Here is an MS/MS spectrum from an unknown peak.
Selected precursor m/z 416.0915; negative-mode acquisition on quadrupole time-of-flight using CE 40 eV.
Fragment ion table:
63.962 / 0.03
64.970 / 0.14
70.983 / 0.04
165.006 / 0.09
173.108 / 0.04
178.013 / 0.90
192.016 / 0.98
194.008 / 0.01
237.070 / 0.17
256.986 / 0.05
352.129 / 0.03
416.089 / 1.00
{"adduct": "[M-H]-", "formula": "C20H20FN3O2S2", "smiles": "c1ccccc1N1CCC(CNS(=O)(=O)c2csc(-c3ccc(F)cc3)n2)C1", "name": "2-(4-fluorophenyl)-N-[(1-phenylpyrrolidin-3-yl)methyl]-1,3-thiazole-4-sulfonamide"}
